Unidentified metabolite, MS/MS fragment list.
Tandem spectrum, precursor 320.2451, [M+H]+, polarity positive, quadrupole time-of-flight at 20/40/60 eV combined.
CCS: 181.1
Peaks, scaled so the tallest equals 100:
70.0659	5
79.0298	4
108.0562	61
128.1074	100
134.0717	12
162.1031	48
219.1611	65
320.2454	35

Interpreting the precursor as [M+H]+ gives M = 320.2451 - 1.0073, i.e. 319.2378 Da.
Mass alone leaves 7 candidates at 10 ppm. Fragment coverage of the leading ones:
C14H30FN5O2 -1.7 ppm, 59%
C17H29N5O +1.9 ppm, 100%
C15H34N3O2P -3.3 ppm, 57%
C16H33NO5 +6.1 ppm, 57%
The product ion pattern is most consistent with C17H29N5O (mass error +1.9 ppm, RDBE 6).
Main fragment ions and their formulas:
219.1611 C12H19N4+, loss of C5H11NO
162.1031 C9H12N3+, loss of C8H18N2O
134.0717 C7H8N3+, loss of C10H22N2O
128.1074 C7H14NO+, loss of C10H16N4
108.0562 C5H6N3+, loss of C12H24N2O
79.0298 C4H3N2+, loss of C13H27N3O
70.0659 C4H8N+, loss of C13H22N4O
Fragment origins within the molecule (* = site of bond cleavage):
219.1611 *CCN(C)C1CCN(c2cnccn2)CC1
162.1031 *C1CCN(c2cnccn2)CC1
128.1074 *CCN1CCOCC1C
79.0298 *c1cnccn1
Pretty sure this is N-methyl-N-[2-(3-methylmorpholin-4-yl)ethyl]-1-(pyrazin-2-yl)piperidin-4-amine, C17H29N5O, SMILES CC1COCCN1CCN(C)C1CCN(c2cnccn2)CC1.
